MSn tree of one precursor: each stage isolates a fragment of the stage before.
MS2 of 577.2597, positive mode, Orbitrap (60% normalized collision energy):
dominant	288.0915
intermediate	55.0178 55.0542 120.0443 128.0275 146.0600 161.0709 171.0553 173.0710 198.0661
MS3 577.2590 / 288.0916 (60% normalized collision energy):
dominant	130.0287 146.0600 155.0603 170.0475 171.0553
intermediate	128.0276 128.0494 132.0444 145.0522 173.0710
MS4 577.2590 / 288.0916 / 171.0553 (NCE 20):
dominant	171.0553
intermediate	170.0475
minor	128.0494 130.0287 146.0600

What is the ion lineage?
C30H37N6O4S+, minus C17H23NO3 gives C13H14N5OS+, minus C3H7N3S gives C10H7N2O+
Adduct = [M+H]+
Formula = C30H36N6O4S
Smiles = CCOC(=O)c1cccc(NC(=O)CCCCCCCSc2nnc(Cc3nn(C)c(=O)c4ccccc34)n2C)c1
Name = IL-15-IN-1
